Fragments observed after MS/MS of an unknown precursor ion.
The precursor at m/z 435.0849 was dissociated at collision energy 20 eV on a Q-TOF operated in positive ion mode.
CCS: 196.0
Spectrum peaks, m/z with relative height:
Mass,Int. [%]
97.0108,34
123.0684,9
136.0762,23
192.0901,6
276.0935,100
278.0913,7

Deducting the [M+H]+ adduct from the precursor gives 435.0849 - 1.0073 = 434.0776 Da.
Mass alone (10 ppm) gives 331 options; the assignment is C20H19FN2O4S2, error +1.4 ppm, RDBE 12.
Interpreting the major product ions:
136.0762 C8H10NO+, loss of C12H10FNO3S2
97.0108 C5H5S+, loss of C15H15FN2O4S
Fragmentation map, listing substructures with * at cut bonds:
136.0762 *CN(*)c1ccccc1OC
97.0108 *Cc1cccs1
Correct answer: COc1ccccc1N(CC(=O)NCc1cccs1)S(=O)(=O)c1ccc(F)cc1 with formula C20H19FN2O4S2
